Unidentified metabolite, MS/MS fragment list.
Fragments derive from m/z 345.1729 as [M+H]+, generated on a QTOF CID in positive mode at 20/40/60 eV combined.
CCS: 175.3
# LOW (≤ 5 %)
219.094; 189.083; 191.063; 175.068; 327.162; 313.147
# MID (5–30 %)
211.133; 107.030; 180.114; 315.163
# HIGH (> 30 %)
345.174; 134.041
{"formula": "C18H21FN4O2", "smiles": "COCCn1cc(C2OCCC2NCc2cccc(C#N)c2F)cn1"}
